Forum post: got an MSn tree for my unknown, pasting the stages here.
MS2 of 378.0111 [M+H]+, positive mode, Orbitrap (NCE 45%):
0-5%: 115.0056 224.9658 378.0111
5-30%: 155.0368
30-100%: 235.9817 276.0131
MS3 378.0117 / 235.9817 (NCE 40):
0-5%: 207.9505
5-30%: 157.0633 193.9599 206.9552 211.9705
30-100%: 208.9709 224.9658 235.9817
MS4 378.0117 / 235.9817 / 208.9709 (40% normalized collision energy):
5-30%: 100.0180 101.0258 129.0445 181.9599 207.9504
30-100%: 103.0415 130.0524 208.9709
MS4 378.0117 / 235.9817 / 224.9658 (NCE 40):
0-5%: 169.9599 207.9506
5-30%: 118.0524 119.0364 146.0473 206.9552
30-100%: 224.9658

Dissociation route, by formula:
C15H14BrClN5+, minus C6H7ClN2 gives C9H7BrN3+, minus CHN gives C8H6BrN2+
Formula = C15H13BrClN5
Smiles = Clc1cnn(CC2CN(c3ncc4cc(Br)ccc4n3)C2)c1
Name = 6-bromo-2-{3-[(4-chloro-1H-pyrazol-1-yl)methyl]azetidin-1-yl}quinazoline
